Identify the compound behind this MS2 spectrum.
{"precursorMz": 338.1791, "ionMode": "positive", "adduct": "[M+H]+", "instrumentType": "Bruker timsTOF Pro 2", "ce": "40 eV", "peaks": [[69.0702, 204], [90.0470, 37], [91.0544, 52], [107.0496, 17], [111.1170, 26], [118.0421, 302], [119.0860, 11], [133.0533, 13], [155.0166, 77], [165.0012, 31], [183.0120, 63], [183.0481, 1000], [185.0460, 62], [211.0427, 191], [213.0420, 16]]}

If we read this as [M+H]+, the neutral should be 338.1791 - 1.0073 = 337.1718 Da.
formula_candidates=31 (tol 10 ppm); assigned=C18H27NO3S; error=+2.0 ppm; rdbe=6
Subformula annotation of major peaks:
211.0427 C10H11O3S+, loss of C8H17N
183.0481 C9H11O2S+, loss of C9H17NO
183.0120 C8H7O3S+, loss of C10H21N
155.0166 C7H7O2S+, loss of C11H21NO
118.0421 C8H6O+, loss of C10H22NO2S
91.0544 C7H7+, loss of C11H21NO3S; benzyl/tropylium
69.0702 C5H9+, loss of C13H19NO3S
Possible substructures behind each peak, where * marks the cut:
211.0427 *C(=O)Cc1cccc(S(=O)(=O)CC)c1
183.0481 *Cc1cccc(S(=O)(=O)CC)c1
183.0120 *C(=O)Cc1cccc(S(*)(=O)=O)c1
118.0421 *C(=O)Cc1cccc(*)c1
Confirmed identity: N-(3,5-dimethylcyclohexyl)-2-[3-(ethanesulfonyl)phenyl]acetamide, C18H27NO3S, CCS(=O)(=O)c1cccc(CC(=O)NC2CC(C)CC(C)C2)c1
